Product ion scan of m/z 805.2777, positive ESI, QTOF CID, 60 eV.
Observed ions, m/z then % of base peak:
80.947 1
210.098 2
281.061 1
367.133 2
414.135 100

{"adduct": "[2M+Na]+", "formula": "C21H18FN5O2", "smiles": "O=C(NCCc1ccn(-c2ccccc2)n1)c1nn(-c2ccc(F)cc2)cc1O", "name": "1-(4-fluorophenyl)-4-hydroxy-N-[2-(1-phenyl-1H-pyrazol-3-yl)ethyl]-1H-pyrazole-3-carboxamide"}
